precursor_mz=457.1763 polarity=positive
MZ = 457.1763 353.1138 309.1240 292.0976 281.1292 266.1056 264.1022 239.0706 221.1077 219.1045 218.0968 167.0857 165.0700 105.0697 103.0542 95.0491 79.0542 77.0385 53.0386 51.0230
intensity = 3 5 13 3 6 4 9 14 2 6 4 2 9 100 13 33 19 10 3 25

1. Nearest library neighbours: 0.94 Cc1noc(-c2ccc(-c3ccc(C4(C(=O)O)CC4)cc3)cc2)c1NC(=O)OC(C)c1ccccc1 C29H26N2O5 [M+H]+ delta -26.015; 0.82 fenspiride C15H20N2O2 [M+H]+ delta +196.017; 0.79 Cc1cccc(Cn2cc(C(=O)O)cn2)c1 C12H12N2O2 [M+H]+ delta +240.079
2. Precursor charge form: [M+H]+
3. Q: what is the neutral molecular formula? C27H24N2O5
4. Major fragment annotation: 309.1240 C18H17N2O3+; 105.0697 C8H9+; 79.0542 C6H7+
5. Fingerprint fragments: 77.0385 = phenyl
6. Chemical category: Benzenoids > Benzene and substituted derivatives > Biphenyls and derivatives
7. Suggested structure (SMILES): Cc1noc(-c2ccc(-c3ccc(CC(=O)O)cc3)cc2)c1NC(=O)OC(C)c1ccccc1
8. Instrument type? Orbitrap ID-X, MSn scans merged into one pseudo-MS2
9. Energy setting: stepped or merged NCE 15/20/40/60
